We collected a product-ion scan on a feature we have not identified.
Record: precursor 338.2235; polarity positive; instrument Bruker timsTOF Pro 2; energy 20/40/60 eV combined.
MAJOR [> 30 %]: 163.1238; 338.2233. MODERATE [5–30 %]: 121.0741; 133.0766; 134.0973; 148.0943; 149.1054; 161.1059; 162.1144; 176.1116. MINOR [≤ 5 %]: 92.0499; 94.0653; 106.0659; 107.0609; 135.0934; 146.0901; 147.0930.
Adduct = [M+H]+
Neutral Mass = 337.2154
Fragments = 163.1238 C10H15N2+, 162.1144 C10H14N2+, 134.0973 C9H12N+, 133.0766 C8H9N2+, 107.0609 C6H7N2+
Formula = C21H27N3O
Smiles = Cc1cc(C)c2c(c1)C(NCc1ccc(N3CCCC3)nc1)CCO2
